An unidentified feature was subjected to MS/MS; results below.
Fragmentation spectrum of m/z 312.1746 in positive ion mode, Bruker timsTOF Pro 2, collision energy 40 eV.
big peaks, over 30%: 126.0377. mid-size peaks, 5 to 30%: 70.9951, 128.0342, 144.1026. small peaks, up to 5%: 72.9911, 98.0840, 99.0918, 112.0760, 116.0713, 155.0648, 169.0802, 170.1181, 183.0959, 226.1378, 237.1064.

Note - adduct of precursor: [M+H]+. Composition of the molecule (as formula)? C15H25N3O2S. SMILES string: CCc1nc(CN2CCCN(C(=O)CCOC)CC2)cs1.
